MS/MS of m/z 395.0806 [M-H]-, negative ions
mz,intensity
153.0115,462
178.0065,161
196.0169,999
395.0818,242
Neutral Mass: 396.0877
Candidate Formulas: C14H22ClF4O4P (-0.4 ppm), C21H17ClN2O4 (+0.5 ppm), C12H18F2N6O3S2 (+7.3 ppm), C17H21N2O5PS (-7.6 ppm); 217 CHNOPSFCl formulas within 10 ppm
Formula: C21H17ClN2O4
Precursor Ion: C21H16ClN2O4-
Fragments: 196.0169 C9H7ClNO2-, 178.0065 C9H5ClNO-, 153.0115 C8H6ClO-
Groups: amide; benzene ring; furan; aryl chloride
Smiles: O=C(Nc1ccc(CNC(=O)C2Cc3cc(Cl)ccc3O2)cc1)c1ccco1
Instrument: Bruker timsTOF Pro 2
Collision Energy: 20/40/60 eV combined
Ccs: 202.8
